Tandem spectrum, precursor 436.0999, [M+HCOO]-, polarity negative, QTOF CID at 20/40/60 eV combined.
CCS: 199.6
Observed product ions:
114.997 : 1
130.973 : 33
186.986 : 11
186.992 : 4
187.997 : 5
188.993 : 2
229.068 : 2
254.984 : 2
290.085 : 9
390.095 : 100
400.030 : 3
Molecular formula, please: C18H21N3O3S2. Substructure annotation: amide, thioether, benzene ring. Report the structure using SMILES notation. Cc1nnc(SCC(=O)NC2(c3ccc4c(c3)OCCO4)CCCC2)s1. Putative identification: N-[1-(2,3-dihydro-1,4-benzodioxin-6-yl)cyclopentyl]-2-[(5-methyl-1,3,4-thiadiazol-2-yl)sulfanyl]acetamide.
